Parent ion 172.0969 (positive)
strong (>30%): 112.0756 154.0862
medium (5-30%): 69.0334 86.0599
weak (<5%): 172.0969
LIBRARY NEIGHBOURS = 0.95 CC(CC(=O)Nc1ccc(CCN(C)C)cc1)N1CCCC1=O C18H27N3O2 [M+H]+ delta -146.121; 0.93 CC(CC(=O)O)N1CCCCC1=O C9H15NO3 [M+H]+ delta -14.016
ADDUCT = [M+H]+
FORMULA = C8H13NO3
FRAGMENTS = 154.0862 C8H12NO2+, 112.0756 C6H10NO+, 86.0599 C4H8NO+, 69.0334 C4H5O+
NAME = 3-(2-oxopyrrolidin-1-yl)butanoic acid
SMILES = C1(=O)CCCN1C(C)CC(=O)O
INSTRUMENT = Orbitrap ID-X
COLLISION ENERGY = NCE 20%
